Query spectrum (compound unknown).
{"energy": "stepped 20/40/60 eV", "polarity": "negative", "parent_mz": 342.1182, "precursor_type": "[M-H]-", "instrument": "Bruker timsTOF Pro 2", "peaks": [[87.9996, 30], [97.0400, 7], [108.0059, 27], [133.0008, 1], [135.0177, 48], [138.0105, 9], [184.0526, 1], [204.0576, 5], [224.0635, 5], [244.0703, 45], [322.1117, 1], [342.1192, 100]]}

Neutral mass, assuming [M-H]-: 342.1182 + 1.0073 = 343.1255 Da.
Accurate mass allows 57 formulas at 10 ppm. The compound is C14H16F3N5O2 (-0.4 ppm, 8 rings plus double bonds).
Annotated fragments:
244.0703 C10H9F3N3O-, loss of C4H6N2O
224.0635 C10H8F2N3O-, loss of C4H7FN2O
204.0576 C10H7FN3O-, loss of C4H8F2N2O
138.0105 C5HFN3O-, loss of C9H14F2N2O
135.0177 C4H2F3N2-, loss of C10H13N3O2
97.0400 C4H5N2O-, loss of C10H10F3N3O
Proposed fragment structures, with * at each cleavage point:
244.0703 *C1CCCC1NC(=O)c1[nH]ncc1C(F)(F)F
135.0177 *c1[nH]ncc1C(F)(F)F
97.0400 *Oc1cnn(C)c1
Spectrum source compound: c1nn(C)cc1OC1CCCC1NC(=O)c1[nH]ncc1C(F)(F)F, C14H16F3N5O2.
